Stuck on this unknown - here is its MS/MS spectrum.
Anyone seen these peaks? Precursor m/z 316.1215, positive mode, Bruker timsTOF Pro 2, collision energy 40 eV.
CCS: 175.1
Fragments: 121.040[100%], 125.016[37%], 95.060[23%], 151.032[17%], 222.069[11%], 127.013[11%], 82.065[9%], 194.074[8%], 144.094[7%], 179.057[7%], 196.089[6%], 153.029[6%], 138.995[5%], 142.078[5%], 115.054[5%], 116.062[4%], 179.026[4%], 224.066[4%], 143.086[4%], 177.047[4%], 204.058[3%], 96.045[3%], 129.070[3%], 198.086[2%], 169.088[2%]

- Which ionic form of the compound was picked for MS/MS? [M+H]+
- What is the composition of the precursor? C17H19ClN3O+
- So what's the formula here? C17H18ClN3O
- Functional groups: urea; benzene ring; pyridine; piperidine; aryl chloride
- Translate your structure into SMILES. O=C(Nc1ccncc1)N1CCCCC1c1ccc(Cl)cc1
- Known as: 2-(4-chlorophenyl)-N-(pyridin-4-yl)piperidine-1-carboxamide
